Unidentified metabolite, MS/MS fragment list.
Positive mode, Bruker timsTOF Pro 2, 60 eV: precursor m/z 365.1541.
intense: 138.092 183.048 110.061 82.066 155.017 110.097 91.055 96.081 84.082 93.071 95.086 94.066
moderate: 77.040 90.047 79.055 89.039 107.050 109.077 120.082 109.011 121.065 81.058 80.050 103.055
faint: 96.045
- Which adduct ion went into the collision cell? [M+H]+
- Neutral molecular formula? C18H24N2O4S
- Which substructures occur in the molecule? amide, lactam, benzene ring
- Please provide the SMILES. CCS(=O)(=O)c1cccc(CC(=O)NC2CCC(=O)NC23CCC3)c1
